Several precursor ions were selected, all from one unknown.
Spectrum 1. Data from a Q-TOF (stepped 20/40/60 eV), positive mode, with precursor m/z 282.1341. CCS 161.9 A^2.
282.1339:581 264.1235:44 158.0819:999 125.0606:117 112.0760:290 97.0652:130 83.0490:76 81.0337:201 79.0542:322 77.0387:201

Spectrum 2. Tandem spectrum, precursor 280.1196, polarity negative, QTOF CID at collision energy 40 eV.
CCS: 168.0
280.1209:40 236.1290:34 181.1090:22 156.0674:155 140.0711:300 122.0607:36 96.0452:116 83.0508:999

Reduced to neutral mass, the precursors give 281.1268 from 282.1341 as [M+H]+; 281.1269 from 280.1196 as [M-H]-.
Determine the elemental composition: C14H19NO5. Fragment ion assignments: from the [M+H]+ precursor, 158.0819 C7H12NO3+, 112.0760 C6H10NO+, 81.0337 C5H5O+, 79.0542 C6H7+, 77.0387 C6H5+. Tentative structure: C(=O)(O)C12CN(C(=O)C3CC4CCC3O4)CC1CCO2.
